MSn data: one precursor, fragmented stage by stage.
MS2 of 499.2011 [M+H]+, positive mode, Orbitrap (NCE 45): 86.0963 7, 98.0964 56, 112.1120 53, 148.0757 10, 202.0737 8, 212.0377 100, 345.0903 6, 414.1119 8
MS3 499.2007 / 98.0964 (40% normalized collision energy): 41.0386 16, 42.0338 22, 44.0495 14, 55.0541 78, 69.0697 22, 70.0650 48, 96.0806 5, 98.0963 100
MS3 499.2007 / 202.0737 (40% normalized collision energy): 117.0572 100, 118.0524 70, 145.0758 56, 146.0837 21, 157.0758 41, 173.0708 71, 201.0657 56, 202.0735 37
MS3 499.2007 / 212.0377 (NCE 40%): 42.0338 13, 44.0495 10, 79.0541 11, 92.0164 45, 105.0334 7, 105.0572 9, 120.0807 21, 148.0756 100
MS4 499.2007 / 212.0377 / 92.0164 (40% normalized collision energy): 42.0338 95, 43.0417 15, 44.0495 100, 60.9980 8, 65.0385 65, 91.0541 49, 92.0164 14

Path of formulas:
C25H31N4O5S+, minus C19H19N3O5S gives C6H12N+
C25H31N4O5S+, minus C16H21N3O2 gives C9H10NO3S+, minus C7H4O2 gives C2H6NOS+
What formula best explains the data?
C25H30N4O5S
What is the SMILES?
CN(C)S(=O)(=O)c1ccc(C(O)=C2C(=O)C(=O)N(CCN3CCCCC3)C2c2cccnc2)cc1
